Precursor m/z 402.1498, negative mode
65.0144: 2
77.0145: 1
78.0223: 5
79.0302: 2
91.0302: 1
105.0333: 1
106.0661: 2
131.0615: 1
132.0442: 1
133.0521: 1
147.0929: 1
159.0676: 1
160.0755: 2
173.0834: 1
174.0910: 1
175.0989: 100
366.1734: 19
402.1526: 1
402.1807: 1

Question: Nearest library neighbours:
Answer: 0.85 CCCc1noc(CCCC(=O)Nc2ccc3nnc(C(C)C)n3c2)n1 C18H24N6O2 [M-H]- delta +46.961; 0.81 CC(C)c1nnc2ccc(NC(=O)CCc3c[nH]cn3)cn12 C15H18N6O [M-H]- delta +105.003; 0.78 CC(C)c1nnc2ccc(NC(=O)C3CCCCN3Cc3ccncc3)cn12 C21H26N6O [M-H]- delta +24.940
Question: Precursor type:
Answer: [M+Cl]-
Question: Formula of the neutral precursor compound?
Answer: C20H22FN5O
Question: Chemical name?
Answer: 1-[3-(propan-2-yl)-[1,2,4]triazolo[4,3-a]pyridin-6-yl]-3-[(1r,3r)-3-(3-fluorophenyl)cyclobutyl]urea
Question: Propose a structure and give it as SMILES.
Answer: CC(C)c1nnc2ccc(NC(=O)NC3CC(c4cccc(F)c4)C3)cn12
Question: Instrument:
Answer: Orbitrap ID-X, MSn scans merged into one pseudo-MS2
Question: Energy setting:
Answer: stepped or merged NCE 20/30/40/60
